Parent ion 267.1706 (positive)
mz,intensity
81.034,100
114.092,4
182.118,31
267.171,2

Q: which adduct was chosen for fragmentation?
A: [M+H]+
Q: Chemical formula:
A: C14H22N2O3
Q: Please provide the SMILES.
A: CC(C)NC(=O)N(Cc1ccco1)CC1CCCO1
Q: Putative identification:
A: 1-[(furan-2-yl)methyl]-1-[(oxolan-2-yl)methyl]-3-(propan-2-yl)urea
Q: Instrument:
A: Bruker timsTOF Pro 2
Q: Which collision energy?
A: 20/40/60 eV combined
Q: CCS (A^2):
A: 160.8
